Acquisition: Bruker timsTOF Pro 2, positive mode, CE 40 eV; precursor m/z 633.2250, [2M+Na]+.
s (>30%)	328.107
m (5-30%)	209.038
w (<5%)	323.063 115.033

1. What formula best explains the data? C15H16FN3O3
2. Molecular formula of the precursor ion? C30H32F2N6NaO6+
3. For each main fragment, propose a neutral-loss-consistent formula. 328.107 C15H16FN3NaO3+
